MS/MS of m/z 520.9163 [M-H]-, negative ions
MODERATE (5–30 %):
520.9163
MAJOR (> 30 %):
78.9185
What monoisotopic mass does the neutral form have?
521.9248
Proposed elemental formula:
C20H16Br2N2O3S
Predicted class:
Benzenoids > Benzene and substituted derivatives > Anilides
Predicted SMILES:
O=C(Nc1ccc(Br)cc1)c1ccc(Br)c(S(=O)(=O)NCc2ccccc2)c1
Assigned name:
RS-1
Instrument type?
Orbitrap ID-X
Collision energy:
NCE 20
